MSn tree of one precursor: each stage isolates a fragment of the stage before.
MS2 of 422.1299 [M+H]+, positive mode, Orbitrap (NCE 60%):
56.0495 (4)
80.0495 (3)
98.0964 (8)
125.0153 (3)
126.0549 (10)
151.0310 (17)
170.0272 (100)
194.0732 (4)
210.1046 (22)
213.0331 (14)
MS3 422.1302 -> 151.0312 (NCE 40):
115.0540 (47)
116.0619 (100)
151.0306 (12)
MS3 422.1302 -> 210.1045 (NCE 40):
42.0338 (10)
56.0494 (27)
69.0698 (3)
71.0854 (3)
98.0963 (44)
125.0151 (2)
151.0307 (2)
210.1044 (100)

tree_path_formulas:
C20H25ClN3O3S+ -(C11H17N3O3S)-> C9H8Cl+
C20H25ClN3O3S+ -(C8H8N2O3S)-> C12H17ClN+
{"formula": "C20H24ClN3O3S", "smiles": "c1cnc(CNC(=O)N2CCC(C)(c3ccc(Cl)cc3)CC2)c(S(C)(=O)=O)c1"}
